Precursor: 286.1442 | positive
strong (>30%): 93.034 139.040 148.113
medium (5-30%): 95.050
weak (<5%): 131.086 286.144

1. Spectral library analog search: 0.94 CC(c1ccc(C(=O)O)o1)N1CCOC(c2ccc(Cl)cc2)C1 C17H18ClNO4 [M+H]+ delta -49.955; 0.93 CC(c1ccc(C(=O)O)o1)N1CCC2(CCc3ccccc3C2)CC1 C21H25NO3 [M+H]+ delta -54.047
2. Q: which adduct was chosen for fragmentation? [M+H]+
3. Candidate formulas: C8H21FN5O3P (+1.1 ppm), C17H19NO3 (+1.5 ppm), C14H20FNO4 (-2.5 ppm), C7H20FN7O2S (-4.9 ppm), C11H24ClNO5 (+9.2 ppm); 24 CHNOPSFCl formulas within 10 ppm
4. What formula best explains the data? C17H19NO3
5. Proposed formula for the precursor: C17H20NO3+
6. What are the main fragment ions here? 148.113 C10H14N+, 139.040 C7H7O3+, 95.050 C6H7O+, 93.034 C6H5O+
7. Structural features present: carboxylic acid; tertiary amine; benzene ring; pyrrolidine; furan
8. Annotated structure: CC(c1ccc(C(=O)O)o1)N1CCC(c2ccccc2)C1
9. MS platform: Bruker timsTOF Pro 2
10. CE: stepped 20/40/60 eV
11. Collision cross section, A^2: 170.8
